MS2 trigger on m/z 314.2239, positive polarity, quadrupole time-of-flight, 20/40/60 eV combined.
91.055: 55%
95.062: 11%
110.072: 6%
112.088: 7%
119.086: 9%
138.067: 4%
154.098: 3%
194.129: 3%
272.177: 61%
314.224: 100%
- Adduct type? [M+H]+
- Formulas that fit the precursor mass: C17H32NO2P (-1.4 ppm), C9H28FN9S (-2.0 ppm), C19H27N3O (+3.9 ppm), C14H27F4N3 (+8.0 ppm), C12H24FN9 (+8.8 ppm); 11 CHNOPSFCl formulas within 10 ppm
- Which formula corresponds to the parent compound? C19H27N3O
- Which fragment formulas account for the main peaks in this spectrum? 272.177 C16H22N3O+; 154.098 C7H12N3O+; 138.067 C6H8N3O+; 119.086 C9H11+; 112.088 C5H10N3+; 110.072 C5H8N3+; 95.062 C5H7N2+; 91.055 C7H7+
- Substructures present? amide; benzene ring; pyrazole
- Structure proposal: N(C(=O)CC(CC)c1ccccc1)c1c(C)nn(C(C)C)c1C
